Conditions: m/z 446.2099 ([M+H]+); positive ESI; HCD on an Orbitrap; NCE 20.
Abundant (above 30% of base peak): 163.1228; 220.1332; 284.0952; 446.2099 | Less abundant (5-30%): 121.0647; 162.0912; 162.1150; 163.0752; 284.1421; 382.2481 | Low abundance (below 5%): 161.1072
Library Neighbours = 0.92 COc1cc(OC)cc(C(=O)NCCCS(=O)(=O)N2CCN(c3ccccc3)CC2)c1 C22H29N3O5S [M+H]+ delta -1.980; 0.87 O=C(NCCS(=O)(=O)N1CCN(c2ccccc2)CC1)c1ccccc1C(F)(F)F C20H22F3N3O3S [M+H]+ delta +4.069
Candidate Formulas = C18H29ClF5N5 (-1.2 ppm), C23H31N3O4S (-2.0 ppm), C16H36N3O7PS (+3.3 ppm), C19H32F4NO4P (+4.8 ppm); 71 CHNOPSFCl formulas within 5 ppm
Formula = C23H31N3O4S
Fragments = 284.0952 C13H18NO4S+; 220.1332 C13H18NO2+; 163.1228 C10H15N2+
Groups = amide; methoxy; aniline nitrogen; sulfonamide; benzene ring; piperazine
Smiles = COc1ccc(CCC(=O)NCCCS(=O)(=O)N2CCN(c3ccccc3)CC2)cc1
